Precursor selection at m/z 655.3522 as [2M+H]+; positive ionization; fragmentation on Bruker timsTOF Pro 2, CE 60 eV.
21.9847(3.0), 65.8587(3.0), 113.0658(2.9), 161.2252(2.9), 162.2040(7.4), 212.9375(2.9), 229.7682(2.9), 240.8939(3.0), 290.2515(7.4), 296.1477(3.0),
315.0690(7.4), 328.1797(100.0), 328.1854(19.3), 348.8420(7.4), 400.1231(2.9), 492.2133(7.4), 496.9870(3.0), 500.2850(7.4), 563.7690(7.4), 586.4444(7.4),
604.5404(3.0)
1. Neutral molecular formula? C14H25N5O2S
2. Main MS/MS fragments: 328.1797 C14H26N5O2S+
